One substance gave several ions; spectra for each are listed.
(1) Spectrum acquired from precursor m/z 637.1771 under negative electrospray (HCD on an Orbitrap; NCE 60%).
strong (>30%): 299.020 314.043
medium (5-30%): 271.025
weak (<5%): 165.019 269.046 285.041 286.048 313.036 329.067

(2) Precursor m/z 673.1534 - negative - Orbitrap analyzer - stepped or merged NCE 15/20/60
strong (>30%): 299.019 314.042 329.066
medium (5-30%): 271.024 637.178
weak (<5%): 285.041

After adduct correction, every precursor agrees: 638.1844 from 637.1771 as [M-H]-, 638.1840 from 673.1534 as [M+Cl]-.
Q: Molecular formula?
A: C29H34O16
Q: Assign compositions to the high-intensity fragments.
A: from the [M-H]- precursor, 314.043 C16H10O7-, 299.020 C15H7O7-, 285.041 C15H9O6-, 271.025 C14H7O6-
Q: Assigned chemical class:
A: Phenylpropanoids and polyketides / Flavonoids
Q: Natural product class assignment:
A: Shikimates and Phenylpropanoids > Flavonoids > Flavonols
Q: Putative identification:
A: Ombuoside
Q: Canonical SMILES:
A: COc1cc(O)c2c(=O)c(OC3OC(COC4OC(C)C(O)C(O)C4O)C(O)C(O)C3O)c(-c3ccc(OC)c(O)c3)oc2c1
